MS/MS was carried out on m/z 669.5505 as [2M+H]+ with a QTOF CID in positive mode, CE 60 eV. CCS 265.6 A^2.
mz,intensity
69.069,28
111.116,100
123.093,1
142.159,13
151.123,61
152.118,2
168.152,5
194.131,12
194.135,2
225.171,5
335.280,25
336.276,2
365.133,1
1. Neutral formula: C19H34N4O
2. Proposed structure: Cc1nn(C)c(C)c1CC(C)NC(=O)N(C)C(C)C1CCCCC1
3. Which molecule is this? 1-(1-cyclohexylethyl)-1-methyl-3-[1-(1,3,5-trimethyl-1H-pyrazol-4-yl)propan-2-yl]urea
